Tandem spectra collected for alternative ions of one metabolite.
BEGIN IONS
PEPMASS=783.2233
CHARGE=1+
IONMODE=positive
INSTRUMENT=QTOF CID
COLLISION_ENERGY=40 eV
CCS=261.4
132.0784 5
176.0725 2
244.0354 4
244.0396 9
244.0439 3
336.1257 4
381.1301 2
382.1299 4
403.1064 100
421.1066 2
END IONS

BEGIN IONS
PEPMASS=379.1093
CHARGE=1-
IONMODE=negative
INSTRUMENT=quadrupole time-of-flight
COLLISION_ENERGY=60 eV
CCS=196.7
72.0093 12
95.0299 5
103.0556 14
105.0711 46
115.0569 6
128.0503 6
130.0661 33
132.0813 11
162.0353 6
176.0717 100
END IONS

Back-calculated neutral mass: 380.1170 from 783.2233 as [2M+Na]+, 380.1166 from 379.1093 as [M-H]-.
Question: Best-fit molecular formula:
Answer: C21H17FN2O4
Question: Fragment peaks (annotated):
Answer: from the [2M+Na]+ precursor, 403.1064 C21H17FN2NaO4+
Question: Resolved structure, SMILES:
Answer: O=C(O)C1Cc2ccccc2CN1C(=O)Cc1coc(-c2ccc(F)cc2)n1
